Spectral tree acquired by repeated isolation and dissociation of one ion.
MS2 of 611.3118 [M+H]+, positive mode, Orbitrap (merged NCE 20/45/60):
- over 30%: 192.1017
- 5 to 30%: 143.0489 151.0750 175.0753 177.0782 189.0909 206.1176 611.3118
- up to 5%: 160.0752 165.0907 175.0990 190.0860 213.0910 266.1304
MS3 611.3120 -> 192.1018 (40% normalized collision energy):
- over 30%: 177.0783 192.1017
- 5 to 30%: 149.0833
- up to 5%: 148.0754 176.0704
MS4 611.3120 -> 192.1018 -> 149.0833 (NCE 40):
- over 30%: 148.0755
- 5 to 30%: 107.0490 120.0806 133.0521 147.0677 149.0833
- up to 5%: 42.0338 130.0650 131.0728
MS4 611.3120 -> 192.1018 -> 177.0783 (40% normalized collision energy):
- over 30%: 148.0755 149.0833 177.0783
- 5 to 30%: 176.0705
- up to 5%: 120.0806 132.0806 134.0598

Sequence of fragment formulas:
C37H43N2O6+ -(C26H29NO4)-> C11H14NO2+ -(C2H3O)-> C9H11NO+
C37H43N2O6+ -(C26H29NO4)-> C11H14NO2+ -(CH3)-> C10H11NO2+
{"formula": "C37H42N2O6", "name": "Daurisoline", "smiles": "COc1cc2c(cc1O)C(Cc1ccc(O)c(Oc3ccc(CC4c5cc(OC)c(OC)cc5CCN4C)cc3)c1)N(C)CC2", "reported_from": "Menispermum dauricum, Huberantha nitidissima"}
